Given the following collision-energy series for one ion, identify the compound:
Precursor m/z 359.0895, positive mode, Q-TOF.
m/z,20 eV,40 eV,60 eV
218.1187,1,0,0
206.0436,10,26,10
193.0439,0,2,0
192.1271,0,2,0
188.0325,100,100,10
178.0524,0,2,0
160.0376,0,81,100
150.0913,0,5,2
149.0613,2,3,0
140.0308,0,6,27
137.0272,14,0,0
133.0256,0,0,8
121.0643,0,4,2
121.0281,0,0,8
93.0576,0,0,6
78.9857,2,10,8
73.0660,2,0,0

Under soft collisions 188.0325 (C8H5F3NO+) leads; under hard collisions 160.0376 (C7H5F3N+) leads.
- How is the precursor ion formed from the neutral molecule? [M+NH4]+
- Annotate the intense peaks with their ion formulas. 188.0325 C8H5F3NO+, 160.0376 C7H5F3N+, 140.0308 C7H4F2N+, 137.0272 C4H9O3S+
- Which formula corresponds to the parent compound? C12H14F3NO5S
- Best-matching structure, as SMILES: COC(C)CS(=O)(=O)Nc1cc(C(=O)O)cc(C(F)(F)F)c1
